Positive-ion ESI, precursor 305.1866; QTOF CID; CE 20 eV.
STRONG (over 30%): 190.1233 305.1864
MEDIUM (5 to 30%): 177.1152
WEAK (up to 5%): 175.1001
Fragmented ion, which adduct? [M+H]+. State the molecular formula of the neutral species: C17H24N2O3. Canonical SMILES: O=C(CN1CCCc2c(C)ccc(OC)c21)N1CCOCC1.
